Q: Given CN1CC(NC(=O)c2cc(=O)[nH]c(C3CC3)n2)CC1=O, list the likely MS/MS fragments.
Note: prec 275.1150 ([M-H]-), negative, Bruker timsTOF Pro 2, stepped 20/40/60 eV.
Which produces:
| m/z | rel. int. | ion |
|---|---|---|
| 275.116 | 100 | C13H15N4O3- |
| 178.063 | 94 | C8H8N3O2- |
| 135.057 | 71 | C7H7N2O- |
| 66.035 | 16 | C4H4N- |
| 133.040 | 2 | C7H5N2O- |
